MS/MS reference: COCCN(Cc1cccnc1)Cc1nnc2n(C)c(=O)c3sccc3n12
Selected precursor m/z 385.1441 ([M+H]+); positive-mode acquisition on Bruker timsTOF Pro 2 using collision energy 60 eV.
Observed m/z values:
strong (>30%): 92.050
medium (5-30%): 122.007 150.002
weak (<5%): 179.119
